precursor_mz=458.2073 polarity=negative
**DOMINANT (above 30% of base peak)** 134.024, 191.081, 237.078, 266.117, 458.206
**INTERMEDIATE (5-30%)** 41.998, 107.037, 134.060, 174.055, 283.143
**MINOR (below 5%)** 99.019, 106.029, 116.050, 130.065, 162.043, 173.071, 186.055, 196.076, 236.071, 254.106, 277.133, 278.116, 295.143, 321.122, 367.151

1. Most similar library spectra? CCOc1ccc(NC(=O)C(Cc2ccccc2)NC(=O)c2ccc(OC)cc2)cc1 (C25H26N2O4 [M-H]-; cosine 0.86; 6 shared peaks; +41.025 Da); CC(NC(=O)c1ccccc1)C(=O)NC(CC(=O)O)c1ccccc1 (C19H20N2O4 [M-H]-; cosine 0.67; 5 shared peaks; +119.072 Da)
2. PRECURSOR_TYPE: [M-H]-
3. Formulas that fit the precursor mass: C27H29N3O4 (-2.7 ppm), C17H33ClF3N7S (-2.8 ppm), C15H35ClFN9S2 (+3.6 ppm), C19H38FNO6S2 (+4.6 ppm); 75 CHNOPSFCl formulas within 5 ppm
4. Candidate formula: C27H29N3O4
5. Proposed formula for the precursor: C27H28N3O4-
6. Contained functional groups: amide; benzene ring
7. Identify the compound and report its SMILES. CCOc1ccc(NC(=O)C(Cc2ccccc2)NC(=O)CNC(=O)c2ccc(C)cc2)cc1
8. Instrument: Orbitrap ID-X
9. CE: NCE 20/30/60 merged
